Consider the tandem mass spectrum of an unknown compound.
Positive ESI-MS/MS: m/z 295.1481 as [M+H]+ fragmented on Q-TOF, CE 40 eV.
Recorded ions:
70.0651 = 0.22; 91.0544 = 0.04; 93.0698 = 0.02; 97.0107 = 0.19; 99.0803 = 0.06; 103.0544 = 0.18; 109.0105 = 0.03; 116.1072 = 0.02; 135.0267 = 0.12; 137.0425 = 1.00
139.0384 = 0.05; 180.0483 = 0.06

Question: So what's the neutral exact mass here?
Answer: 294.1402
Question: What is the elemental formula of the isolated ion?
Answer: C15H23N2O2S+
Question: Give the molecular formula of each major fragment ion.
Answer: 137.0425 C8H9S+; 97.0107 C5H5S+; 70.0651 C4H8N+
Question: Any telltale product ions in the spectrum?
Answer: 70.0651 = pyrrolinium (proline/pyrrolidine immonium)
Question: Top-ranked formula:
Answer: C15H22N2O2S
Question: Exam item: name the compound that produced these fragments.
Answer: N-[1-(oxolan-2-yl)ethyl]-2-(thiophen-2-yl)pyrrolidine-1-carboxamide
Question: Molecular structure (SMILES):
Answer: CC(NC(=O)N1CCCC1c1cccs1)C1CCCO1
